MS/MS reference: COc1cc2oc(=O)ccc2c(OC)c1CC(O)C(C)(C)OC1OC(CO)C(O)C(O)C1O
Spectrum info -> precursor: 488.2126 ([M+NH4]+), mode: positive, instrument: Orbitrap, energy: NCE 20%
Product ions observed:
major	219.066,291.123,309.134
minor	273.113
